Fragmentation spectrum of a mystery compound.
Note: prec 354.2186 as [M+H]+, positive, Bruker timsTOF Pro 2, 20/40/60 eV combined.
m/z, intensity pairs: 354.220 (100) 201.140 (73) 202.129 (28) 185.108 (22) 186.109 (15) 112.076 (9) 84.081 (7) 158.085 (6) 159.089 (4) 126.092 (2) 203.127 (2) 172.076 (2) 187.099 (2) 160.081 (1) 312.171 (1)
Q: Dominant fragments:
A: 201.140 C13H17N2+, 185.108 C12H13N2+, 158.085 C10H10N2+, 112.076 C6H10NO+, 84.081 C5H10N+
Q: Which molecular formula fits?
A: C21H27N3O2
Q: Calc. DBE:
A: 10
Q: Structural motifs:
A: amide; benzene ring; pyridine; piperidine
Q: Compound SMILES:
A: CC(=O)N1CCC(C(=O)Nc2c(C(C)C)c(C)nc3ccccc23)CC1
